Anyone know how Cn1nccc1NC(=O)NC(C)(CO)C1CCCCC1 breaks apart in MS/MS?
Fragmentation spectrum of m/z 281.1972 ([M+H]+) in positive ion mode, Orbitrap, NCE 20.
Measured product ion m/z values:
LOW ABUNDANCE, <5%: 141.0770 [C5H9N4O+] 141.1274 [C9H17O+]
LESS ABUNDANT, 5-30%: 123.1168 [C9H15+] 281.1974 [C14H25N4O2+]
ABUNDANT, >30%: 98.0712 [C4H8N3+] 124.0505 [C5H6N3O+] 158.1539 [C9H20NO+]
